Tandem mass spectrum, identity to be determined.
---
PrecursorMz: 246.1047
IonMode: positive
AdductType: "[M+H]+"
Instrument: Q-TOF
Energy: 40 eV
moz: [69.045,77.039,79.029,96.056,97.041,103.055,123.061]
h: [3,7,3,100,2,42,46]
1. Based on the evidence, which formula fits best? C13H12FN3O
2. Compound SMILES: CC(C(=O)Nc1cnccn1)c1ccccc1F
